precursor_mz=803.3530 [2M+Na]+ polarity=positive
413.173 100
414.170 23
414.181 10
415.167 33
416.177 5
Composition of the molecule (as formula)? C20H27ClN4O2. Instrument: Bruker timsTOF Pro 2. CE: 20 eV. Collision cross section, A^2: 267.7.
